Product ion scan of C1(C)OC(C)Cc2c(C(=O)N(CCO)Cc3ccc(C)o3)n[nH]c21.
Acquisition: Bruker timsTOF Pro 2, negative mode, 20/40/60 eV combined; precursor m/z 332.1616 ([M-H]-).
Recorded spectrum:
>30%: 107.061	195.078	332.161. 5-30%: 151.088	194.094	238.120	288.135	314.150. <5%: 111.045	151.051	176.083	245.129.
CCS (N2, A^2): 189.1
